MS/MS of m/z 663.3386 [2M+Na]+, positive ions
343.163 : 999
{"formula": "C17H24N2O4", "precursor_ion": "C34H48N4NaO8+", "fragments": "343.163 C17H24N2NaO4+", "instrument": "Bruker timsTOF Pro 2", "collision_energy": "stepped 20/40/60 eV", "ccs": "246.7"}
